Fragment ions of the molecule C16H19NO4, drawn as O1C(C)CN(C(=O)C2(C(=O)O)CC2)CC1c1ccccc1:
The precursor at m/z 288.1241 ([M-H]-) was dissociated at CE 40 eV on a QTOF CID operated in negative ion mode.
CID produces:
Dominant, above 30% of base peak: 85.029 119.051. Intermediate, 5-30%: 117.035 101.039.
CCS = 170.7
